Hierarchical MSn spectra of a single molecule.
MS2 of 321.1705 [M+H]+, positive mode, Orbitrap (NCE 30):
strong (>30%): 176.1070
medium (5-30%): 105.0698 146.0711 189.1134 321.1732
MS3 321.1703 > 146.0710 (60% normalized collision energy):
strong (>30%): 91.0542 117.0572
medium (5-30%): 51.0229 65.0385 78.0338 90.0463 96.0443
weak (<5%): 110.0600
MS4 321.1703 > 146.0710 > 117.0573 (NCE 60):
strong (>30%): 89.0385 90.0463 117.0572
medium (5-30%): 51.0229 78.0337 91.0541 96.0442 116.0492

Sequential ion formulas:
C19H21N4O+ -(C11H13NO)-> C8H8N3+ -(HN2)-> C8H7N+
What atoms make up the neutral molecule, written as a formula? C19H20N4O
Suggested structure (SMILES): Cc1cccc(CC(=O)NCCn2ccc(-c3ccccn3)n2)c1
